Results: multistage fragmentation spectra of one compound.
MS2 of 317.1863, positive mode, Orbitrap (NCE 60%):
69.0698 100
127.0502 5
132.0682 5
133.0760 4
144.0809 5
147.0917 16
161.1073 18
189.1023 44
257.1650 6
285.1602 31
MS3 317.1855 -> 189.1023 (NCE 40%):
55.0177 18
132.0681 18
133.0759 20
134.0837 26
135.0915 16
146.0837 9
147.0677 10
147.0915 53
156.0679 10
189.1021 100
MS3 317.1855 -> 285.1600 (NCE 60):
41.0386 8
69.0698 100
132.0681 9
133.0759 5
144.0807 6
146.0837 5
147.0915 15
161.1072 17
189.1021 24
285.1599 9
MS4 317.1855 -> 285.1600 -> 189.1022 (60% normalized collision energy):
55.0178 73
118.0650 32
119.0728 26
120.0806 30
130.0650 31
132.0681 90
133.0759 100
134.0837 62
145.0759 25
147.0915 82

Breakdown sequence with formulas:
C18H25N2O3+ -(C7H12O2)-> C11H13N2O+
C18H25N2O3+ -(CH4O)-> C17H21N2O2+ -(C6H8O)-> C11H13N2O+
Adduct	[M+H]+
Formula	C18H24N2O3
Smiles	COCCN1C(=O)CCc2cc(NC(=O)C3CCCC3)ccc21
Name	N-[1-(2-METHOXYETHYL)-2-OXO-1,2,3,4-TETRAHYDROQUINOLIN-6-YL]CYCLOPENTANECARBOXAMIDE
